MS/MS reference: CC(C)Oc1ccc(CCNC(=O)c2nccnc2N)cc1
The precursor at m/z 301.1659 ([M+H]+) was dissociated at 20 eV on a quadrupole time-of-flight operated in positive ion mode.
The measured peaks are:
121.0653:100;163.1123:50;259.1188:22;301.1661:9
